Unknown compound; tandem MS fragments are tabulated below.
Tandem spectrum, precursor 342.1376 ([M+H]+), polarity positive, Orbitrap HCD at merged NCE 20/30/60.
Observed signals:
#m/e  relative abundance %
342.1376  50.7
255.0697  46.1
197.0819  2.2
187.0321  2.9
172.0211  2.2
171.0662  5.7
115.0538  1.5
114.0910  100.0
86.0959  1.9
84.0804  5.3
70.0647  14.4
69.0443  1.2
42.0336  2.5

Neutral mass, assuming [M+H]+: 342.1376 - 1.0073 = 341.1303 Da.
26 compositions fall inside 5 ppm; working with C17H19N5OS (-2.1 ppm; RDBE 11).
How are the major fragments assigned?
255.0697 C13H11N4S+, loss of morpholine (C4H9NO)
114.0910 C6H12NO+, loss of C11H8N4S
84.0804 C5H10N+, loss of C12H10N4OS
70.0647 C4H8N+, loss of C13H12N4OS
Fragment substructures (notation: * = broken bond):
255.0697 *CCSc1cc(-c2ccccc2)nc2ncnn12
114.0910 *CCN1CCOCC1
Formula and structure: C17H19N5OS; c1ccc(-c2cc(SCCN3CCOCC3)n3ncnc3n2)cc1
